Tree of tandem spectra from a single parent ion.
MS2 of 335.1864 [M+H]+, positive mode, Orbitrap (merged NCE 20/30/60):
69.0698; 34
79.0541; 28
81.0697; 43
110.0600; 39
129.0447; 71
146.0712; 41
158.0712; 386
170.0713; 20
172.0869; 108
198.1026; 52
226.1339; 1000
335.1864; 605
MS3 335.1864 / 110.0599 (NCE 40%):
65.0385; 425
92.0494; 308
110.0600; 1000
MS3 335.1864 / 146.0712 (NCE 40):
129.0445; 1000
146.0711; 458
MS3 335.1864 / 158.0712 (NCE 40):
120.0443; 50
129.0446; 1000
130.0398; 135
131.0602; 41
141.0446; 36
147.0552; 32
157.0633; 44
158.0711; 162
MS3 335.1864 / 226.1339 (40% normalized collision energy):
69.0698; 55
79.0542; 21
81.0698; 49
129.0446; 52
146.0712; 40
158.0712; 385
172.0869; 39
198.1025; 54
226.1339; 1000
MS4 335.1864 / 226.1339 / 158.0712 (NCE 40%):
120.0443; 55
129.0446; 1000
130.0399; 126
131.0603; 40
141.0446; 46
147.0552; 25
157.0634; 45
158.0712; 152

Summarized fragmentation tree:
C20H23N4O+, minus C14H15N3 gives C6H8NO+
C20H23N4O+, minus C12H15NO gives C8H8N3+
C20H23N4O+, minus C11H15NO gives C9H8N3+
C20H23N4O+, minus C6H7NO gives C14H16N3+, minus C5H8 gives C9H8N3+
Formula: C20H22N4O
Smiles: Cc1cccnc1OCC1CCN(c2ncnc3ccccc23)CC1
Name: 4-(4-{[(3-methylpyridin-2-yl)oxy]methyl}piperidin-1-yl)quinazoline
